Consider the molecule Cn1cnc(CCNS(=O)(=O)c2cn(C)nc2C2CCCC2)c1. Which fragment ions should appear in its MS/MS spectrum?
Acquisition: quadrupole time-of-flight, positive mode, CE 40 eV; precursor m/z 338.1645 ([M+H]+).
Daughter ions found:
(81.0453 5.6) = C4H5N2+; (83.0609 5.4) = C4H7N2+; (95.0609 43.5) = C5H7N2+; (96.0686 87.9) = C5H8N2+; (109.0765 34.9) = C6H9N2+; (111.0556 3.8); (120.0689 4.2) = C7H8N2+; (123.0795 3.9); (124.0876 8.1) = C6H10N3+; (133.0767 6.6) = C8H9N2+; (136.0217 6.0); (141.0487 20.5) = C6H9N2S+; (148.0216 9.9); (151.0327 16.1) = C7H7N2S+; (151.1234 12.4) = C9H15N2+; (153.0486 12.8) = C7H9N2S+; (167.0640 5.7) = C8H11N2S+; (177.0485 17.6) = C9H9N2S+; (179.0640 3.4) = C9H11N2S+; (188.0492 100.0)
Collision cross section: 184.4
